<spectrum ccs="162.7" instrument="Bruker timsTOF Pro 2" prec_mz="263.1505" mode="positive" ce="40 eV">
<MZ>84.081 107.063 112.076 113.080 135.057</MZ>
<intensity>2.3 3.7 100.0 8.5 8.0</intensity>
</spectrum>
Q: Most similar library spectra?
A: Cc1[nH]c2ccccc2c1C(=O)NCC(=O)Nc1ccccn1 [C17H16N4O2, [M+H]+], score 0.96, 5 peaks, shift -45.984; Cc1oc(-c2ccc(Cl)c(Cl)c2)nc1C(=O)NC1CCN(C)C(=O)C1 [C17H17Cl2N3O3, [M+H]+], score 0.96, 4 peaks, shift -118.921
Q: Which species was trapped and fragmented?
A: [M+H]+
Q: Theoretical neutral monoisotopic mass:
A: 262.1430
Q: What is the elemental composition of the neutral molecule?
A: C13H18N4O2
Q: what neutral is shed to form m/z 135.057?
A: C6H12N2O
Q: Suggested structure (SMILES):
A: C1C(=O)N(C)CCC1NC(=O)c1cncnc1CC
